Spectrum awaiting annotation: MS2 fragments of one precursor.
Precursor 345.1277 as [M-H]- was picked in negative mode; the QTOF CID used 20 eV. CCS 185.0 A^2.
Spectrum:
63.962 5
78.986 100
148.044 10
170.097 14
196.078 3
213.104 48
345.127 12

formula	C18H22N2O3S
smiles	CC(NC(=O)N1CCC(S(C)(=O)=O)C1)c1ccc2ccccc2c1
